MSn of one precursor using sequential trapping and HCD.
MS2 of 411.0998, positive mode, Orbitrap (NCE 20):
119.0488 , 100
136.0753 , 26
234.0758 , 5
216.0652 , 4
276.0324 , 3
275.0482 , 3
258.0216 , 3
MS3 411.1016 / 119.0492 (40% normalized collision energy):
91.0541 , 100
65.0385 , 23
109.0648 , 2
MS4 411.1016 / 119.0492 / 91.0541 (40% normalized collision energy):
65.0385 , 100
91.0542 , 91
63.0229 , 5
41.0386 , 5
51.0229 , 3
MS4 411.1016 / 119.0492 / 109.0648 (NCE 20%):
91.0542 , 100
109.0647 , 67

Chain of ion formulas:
C21H19N2O5S+, minus C13H12N2O4S gives C8H7O+, minus CO gives C7H7+
ADDUCT	[M+H]+
FORMULA	C21H18N2O5S
SMILES	COc1ccc(-c2ccc(C(=O)O)o2)c(NC(=S)NC(=O)c2ccccc2C)c1
